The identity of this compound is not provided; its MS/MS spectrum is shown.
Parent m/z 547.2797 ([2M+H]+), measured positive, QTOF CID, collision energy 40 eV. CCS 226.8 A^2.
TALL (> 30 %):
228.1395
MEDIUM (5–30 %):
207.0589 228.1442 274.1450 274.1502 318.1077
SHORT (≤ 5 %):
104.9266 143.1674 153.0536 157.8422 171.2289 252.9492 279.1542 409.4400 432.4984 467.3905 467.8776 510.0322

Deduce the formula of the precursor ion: C32H39N2O6+
Fragment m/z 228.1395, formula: C15H18NO+
Which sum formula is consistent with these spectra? C16H19NO3
How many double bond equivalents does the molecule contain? 8
Substructures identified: carboxylic acid, amide, benzene ring
Give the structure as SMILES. CC(C(=O)O)c1cccc(NC(=O)CC2C=CCC2)c1
